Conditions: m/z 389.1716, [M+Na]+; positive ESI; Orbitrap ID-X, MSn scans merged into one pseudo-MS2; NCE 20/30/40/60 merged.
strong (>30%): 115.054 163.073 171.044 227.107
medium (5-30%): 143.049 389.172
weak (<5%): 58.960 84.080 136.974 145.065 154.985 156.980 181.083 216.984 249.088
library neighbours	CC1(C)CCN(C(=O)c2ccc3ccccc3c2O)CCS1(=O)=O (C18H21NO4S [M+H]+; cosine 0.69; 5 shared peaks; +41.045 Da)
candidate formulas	C13H24F2N6O4 (-0.9 ppm), C18H35ClOS2 (+1.6 ppm), C23H26O4 (-2.0 ppm), C16H26N6O2S (-3.9 ppm), C12H27F4N4O2P (+4.4 ppm); 32 CHNOPSFCl formulas within 5 ppm
formula	C23H26O4
fragments	227.107 C15H15O2+, 171.044 C11H7O2+, 163.073 C8H12NaO2+, 143.049 C10H7O+, 115.054 C9H7+
class	Organoheterocyclic compounds > Benzopyrans > 1-benzopyrans
smiles	CC1(C)CC(=O)C(C2C3=C(CC(C)(C)CC3=O)Oc3ccccc32)C(=O)C1
